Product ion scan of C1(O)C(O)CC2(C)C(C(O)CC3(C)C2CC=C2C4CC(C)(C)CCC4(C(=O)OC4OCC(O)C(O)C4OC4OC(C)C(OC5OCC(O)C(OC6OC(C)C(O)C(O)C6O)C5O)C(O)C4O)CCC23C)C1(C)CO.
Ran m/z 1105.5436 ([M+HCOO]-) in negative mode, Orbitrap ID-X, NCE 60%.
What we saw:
**+++ above 30% of base peak** 85.0290 [C4H5O2-] / 503.3359 [C30H47O6-] / 71.0134 [C3H3O2-] / 113.0239 [C5H5O3-] / 73.0290 [C3H5O2-]
**++ 5-30%** 115.0395 [C5H7O3-] / 131.0345 [C5H7O4-] / 101.0240 [C4H5O3-] / 87.0083 [C3H3O3-] / 143.0344 [C6H7O4-] / 99.0083 / 59.0133 [C2H3O2-]
